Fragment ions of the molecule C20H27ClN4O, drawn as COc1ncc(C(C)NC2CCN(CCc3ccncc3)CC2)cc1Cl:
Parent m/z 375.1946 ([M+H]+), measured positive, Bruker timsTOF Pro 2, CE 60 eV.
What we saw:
(189.1412 44) (170.0376 999) (155.0144 437) (142.0429 367) (135.0686 402) (134.0609 218) (129.0109 78) (127.0193 92) (114.9954 42) (107.0736 510) (106.0658 446) (101.0161 331) (92.0497 46) (79.0547 52) (77.0392 86) (70.0658 49)
